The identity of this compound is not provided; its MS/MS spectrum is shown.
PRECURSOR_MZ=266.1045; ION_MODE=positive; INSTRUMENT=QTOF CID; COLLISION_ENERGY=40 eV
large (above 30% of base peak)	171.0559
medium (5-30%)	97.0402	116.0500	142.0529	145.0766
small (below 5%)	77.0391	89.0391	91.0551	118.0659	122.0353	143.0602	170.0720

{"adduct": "[M+H]+", "formula": "C14H11N5O", "smiles": "O=C(Nc1cnccn1)c1ccn(-c2ccccc2)n1"}
